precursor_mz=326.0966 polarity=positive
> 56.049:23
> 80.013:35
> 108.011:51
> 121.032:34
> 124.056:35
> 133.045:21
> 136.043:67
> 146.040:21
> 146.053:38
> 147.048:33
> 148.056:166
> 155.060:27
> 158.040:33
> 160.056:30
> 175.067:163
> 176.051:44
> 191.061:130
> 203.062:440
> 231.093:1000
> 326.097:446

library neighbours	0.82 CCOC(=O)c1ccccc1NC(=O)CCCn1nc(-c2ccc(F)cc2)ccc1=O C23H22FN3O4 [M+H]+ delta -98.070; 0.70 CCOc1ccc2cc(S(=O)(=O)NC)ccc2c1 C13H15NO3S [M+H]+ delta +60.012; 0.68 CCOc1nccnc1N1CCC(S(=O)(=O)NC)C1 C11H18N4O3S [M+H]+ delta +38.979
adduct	[M+H]+
formula	C14H16FN3O3S
fragments	231.093 C13H12FN2O+; 203.062 C11H8FN2O+; 191.061 C10H8FN2O+; 175.067 C10H8FN2+; 136.043 C4H10NO2S+
smiles	CS(=O)(=O)NCCCn1nc(-c2ccc(F)cc2)ccc1=O
instrument	Orbitrap ID-X, MSn scans merged into one pseudo-MS2
collision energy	NCE 20/30/40/60 merged
